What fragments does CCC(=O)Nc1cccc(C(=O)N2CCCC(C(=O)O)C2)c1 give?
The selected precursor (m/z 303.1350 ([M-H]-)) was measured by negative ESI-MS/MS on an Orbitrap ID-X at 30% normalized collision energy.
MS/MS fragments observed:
| m/z | rel. int. | ion |
|---|---|---|
| 148.0763 | 7 | C9H10NO- |
| 203.1184 | 14 | C12H15N2O- |
| 259.1447 | 100 | C15H19N2O2- |
| 303.1346 | 24 | C16H19N2O4- |
